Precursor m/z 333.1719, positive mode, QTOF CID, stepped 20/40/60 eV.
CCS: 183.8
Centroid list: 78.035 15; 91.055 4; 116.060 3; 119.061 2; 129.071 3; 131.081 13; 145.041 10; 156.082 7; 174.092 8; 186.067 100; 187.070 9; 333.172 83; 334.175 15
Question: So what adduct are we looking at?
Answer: [M+H]+
Question: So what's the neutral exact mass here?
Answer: 332.1637
Question: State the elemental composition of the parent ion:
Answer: C20H21N4O+
Question: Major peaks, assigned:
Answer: 186.067 C10H8N3O+, 174.092 C11H12NO+, 156.082 C11H10N+, 145.041 C8H5N2O+, 78.035 C5H4N+
Question: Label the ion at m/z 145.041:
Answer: C8H5N2O+
Question: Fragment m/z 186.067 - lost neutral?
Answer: C10H13N
Question: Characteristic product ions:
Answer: 91.055 = benzyl/tropylium
Question: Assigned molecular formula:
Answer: C20H20N4O
Question: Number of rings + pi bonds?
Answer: 13
Question: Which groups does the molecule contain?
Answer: amide; benzene ring; pyridine; pyrazole
Question: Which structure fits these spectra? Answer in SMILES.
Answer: Cc1cccc2c1CCN(C(=O)c1cnn(-c3ccccn3)c1C)C2
Question: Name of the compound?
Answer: 5-methyl-2-[5-methyl-1-(pyridin-2-yl)-1H-pyrazole-4-carbonyl]-1,2,3,4-tetrahydroisoquinoline
